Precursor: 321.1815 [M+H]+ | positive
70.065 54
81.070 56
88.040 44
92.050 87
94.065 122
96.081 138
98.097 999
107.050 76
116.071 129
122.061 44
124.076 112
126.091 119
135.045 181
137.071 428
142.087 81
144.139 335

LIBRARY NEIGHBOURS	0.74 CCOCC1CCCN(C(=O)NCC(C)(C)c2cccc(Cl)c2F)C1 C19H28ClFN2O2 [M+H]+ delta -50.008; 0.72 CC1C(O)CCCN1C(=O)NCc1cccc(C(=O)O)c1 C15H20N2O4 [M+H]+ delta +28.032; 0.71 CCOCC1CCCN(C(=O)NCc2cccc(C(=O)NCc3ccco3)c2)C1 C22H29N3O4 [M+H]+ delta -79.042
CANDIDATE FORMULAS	C17H24N2O4 (+1.9 ppm), C20H23F3 (-3.0 ppm), C8H23F3N8S (+7.4 ppm); 26 CHNOPSFCl formulas within 10 ppm
FORMULA	C17H24N2O4
RDBE	7
SMILES	CCOCC1CCCN(C(=O)NCc2ccc(C(=O)O)cc2)C1
INSTRUMENT	Bruker timsTOF Pro 2
COLLISION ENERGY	40 eV
CCS	177.1
